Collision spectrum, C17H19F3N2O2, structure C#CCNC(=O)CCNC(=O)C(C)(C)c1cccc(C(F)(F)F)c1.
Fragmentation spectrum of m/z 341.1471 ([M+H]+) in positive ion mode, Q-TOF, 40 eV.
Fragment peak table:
159.042 (31), 187.074 (100, C10H10F3+)
